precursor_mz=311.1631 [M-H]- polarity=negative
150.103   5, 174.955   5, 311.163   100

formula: C16H20N6O
smiles: COc1ccc2[nH]c(CN3CCC(c4ncc[nH]4)CC3)nc2n1
instrument: Orbitrap ID-X
collision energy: 20% (normalized)
